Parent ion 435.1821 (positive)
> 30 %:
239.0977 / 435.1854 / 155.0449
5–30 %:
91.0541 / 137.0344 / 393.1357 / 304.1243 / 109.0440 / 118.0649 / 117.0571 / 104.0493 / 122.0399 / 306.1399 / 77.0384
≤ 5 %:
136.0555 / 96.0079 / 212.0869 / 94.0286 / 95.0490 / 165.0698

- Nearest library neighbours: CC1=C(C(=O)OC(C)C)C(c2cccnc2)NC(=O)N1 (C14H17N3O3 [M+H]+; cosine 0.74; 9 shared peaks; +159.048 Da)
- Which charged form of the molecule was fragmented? [M+H]+
- Candidate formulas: C14H29F3N6O2S2 (+0.6 ppm), C17H31N4O5PS (-1.0 ppm), C24H23FN4O3 (-1.4 ppm), C19H23F5N4O2 (+1.6 ppm), C15H30F3N4O3PS (+4.6 ppm); 93 CHNOPSFCl formulas within 5 ppm
- Composition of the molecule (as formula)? C24H23FN4O3
- Give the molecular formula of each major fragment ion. 239.0977 C15H12FN2+; 155.0449 C6H7N2O3+; 91.0541 C7H7+
- The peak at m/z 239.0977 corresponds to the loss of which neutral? C9H12N2O3
- Total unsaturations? 15
- Proposed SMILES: C(=O)(OC(C)C)C1=C(C)NC(=O)NC1c1cn(-c2ccccc2)nc1-c1ccc(F)cc1
- Instrument: Orbitrap ID-X, MSn scans merged into one pseudo-MS2
- Collision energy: NCE 20/40/45/60 merged
